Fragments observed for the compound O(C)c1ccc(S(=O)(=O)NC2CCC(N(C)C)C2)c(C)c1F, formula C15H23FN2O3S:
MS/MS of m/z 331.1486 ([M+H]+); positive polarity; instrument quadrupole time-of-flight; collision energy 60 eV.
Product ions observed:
large (>30%)	96.037 [C6H5F+]; 109.046 [C7H6F+]; 110.097 [C7H12N+]; 124.033 [C7H5FO+]; 139.056 [C8H8FO+]; 155.051
medium (5-30%)	71.073 [C4H9N+]; 82.066 [C5H8N+]; 83.030; 91.055 [C7H7+]; 105.034; 112.113 [C7H14N+]
